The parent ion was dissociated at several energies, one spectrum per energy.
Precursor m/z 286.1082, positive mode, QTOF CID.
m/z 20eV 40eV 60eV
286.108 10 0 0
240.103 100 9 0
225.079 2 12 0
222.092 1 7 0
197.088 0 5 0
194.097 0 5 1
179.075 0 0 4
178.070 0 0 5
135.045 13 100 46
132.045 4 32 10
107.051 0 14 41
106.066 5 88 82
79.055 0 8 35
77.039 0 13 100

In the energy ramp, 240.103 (C15H14NO2+) starts as the base peak and 77.039 (C6H5+) ends as it.
{"adduct": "[M+H]+", "fragments": "240.103 C15H14NO2+, 225.079 C14H11NO2+, 135.045 C8H7O2+, 132.045 C8H6NO+, 107.051 C7H7O+, 106.066 C7H8N+, 79.055 C6H7+, 77.039 C6H5+", "formula": "C16H15NO4", "smiles": "Cc1ccc(C(=O)Nc2cccc(CC(=O)O)c2)c(O)c1", "name": "2-[3-(2-hydroxy-4-methylbenzamido)phenyl]acetic acid"}
